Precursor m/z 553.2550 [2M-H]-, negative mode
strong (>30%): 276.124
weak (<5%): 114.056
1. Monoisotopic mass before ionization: 277.1314
2. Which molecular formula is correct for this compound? C15H19NO4
3. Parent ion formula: C30H37N2O8-
4. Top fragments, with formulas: 276.124 C15H18NO4-
5. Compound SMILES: CCOc1ccc(CC(=O)N2CCC(C(=O)O)C2)cc1
6. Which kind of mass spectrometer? Bruker timsTOF Pro 2
7. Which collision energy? 20 eV
8. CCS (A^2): 224.8
